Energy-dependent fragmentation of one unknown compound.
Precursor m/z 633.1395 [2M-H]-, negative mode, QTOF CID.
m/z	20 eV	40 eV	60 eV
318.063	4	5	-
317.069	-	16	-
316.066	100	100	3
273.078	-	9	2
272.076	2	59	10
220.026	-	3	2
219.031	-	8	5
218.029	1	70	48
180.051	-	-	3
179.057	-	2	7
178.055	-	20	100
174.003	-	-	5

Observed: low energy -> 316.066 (C13H15FNO5S-) base peak; high energy -> 178.055 (C6H12NO3S-) base peak.
Main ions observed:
316.066 C13H15FNO5S-; 272.076 C12H15FNO3S-; 218.029 C8H9FNO3S-; 178.055 C6H12NO3S-
Q: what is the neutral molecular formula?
C13H16FNO5S
Can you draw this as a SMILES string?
O=C(O)c1cc(F)cc(S(=O)(=O)NCCOC2CCC2)c1
Proposed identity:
3-[(2-cyclobutoxyethyl)sulfamoyl]-5-fluorobenzoic acid
